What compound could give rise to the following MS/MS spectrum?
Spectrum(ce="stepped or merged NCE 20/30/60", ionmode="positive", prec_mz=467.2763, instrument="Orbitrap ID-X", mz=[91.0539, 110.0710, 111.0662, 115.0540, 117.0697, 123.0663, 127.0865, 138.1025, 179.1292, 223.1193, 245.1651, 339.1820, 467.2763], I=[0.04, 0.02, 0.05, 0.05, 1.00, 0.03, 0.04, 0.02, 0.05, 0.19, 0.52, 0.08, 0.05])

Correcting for [M+H]+, the parent compound comes out at 467.2763 - 1.0073 = 466.2690 Da.
Mass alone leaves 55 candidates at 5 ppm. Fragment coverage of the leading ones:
C25H34N6O3 -0.5 ppm, 100%
C20H35ClN10O +1.4 ppm, 100%
C22H35FN6O4 -2.9 ppm, 100%
Equal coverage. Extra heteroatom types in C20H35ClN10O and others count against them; C25H34N6O3 stands (-0.5 ppm, RDBE 12).
Going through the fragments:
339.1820 C19H23N4O2+, loss of C6H12N2O
245.1651 C15H21N2O+, loss of C10H14N4O2
223.1193 C10H15N4O2+, loss of C15H20N2O
117.0697 C9H9+, loss of C16H26N6O3
115.0540 C9H7+, loss of C16H28N6O3
Pieces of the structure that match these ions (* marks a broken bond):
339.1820 *Cc1ccc(C(C)Nc2nccc(N3C(=O)OCC3C(C)C)n2)cc1
245.1651 *C(C)c1ccc(CN2CCN(C(C)=O)CC2)cc1
223.1193 *Nc1nccc(N2C(=O)OCC2C(C)C)n1
117.0697 *Cc1ccc(C(*)C)cc1
The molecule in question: Mutant IDH1 inhibitor (C25H34N6O3), SMILES c1cc(C(C)Nc2nccc(N3C(=O)OCC3C(C)C)n2)ccc1CN1CCN(C(C)=O)CC1.
